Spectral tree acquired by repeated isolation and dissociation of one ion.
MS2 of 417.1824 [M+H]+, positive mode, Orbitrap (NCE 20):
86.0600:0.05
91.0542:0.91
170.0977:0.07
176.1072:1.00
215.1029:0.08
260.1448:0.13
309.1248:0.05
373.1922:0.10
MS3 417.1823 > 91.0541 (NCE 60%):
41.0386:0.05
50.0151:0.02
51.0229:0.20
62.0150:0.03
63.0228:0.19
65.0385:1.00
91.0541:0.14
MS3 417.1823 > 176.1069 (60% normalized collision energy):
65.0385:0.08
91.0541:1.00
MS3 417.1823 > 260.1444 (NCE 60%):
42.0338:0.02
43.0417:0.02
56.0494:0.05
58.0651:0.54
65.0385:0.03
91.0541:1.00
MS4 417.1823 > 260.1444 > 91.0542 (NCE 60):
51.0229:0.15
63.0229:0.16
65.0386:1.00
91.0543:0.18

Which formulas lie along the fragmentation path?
C22H26FN2O5+ -(C15H19FN2O5)-> C7H7+
C22H26FN2O5+ -(C11H12FNO4)-> C11H14NO+
- Which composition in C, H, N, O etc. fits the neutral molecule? C22H25FN2O5
- Annotation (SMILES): CN(CCOc1ccccc1F)C(=O)C1CC(O)CN1C(=O)OCc1ccccc1
